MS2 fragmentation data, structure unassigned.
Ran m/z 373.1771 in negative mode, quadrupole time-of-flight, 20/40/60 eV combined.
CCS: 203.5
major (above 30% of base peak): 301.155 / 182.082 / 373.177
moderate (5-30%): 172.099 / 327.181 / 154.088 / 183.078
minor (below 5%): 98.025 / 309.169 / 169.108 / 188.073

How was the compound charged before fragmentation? [M-H]-. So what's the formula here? C20H26N2O5. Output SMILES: O=C(O)CCN(C(=O)C1CC(=O)N(Cc2ccccc2)C1)C1CCOCC1.
